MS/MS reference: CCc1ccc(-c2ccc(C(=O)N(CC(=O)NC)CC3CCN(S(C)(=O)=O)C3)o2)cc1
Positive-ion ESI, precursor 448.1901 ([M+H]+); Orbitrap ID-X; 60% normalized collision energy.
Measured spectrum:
major	199.0753; 143.0854
moderate	160.0426; 82.0649
minor	128.0620
